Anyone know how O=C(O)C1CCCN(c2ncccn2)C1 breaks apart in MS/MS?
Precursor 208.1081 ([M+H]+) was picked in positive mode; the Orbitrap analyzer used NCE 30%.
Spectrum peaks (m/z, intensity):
# s 30-100%
162.1026
# m 5-30%
108.0556	134.0713	190.0975	208.1080
# w 0-5%
122.0713
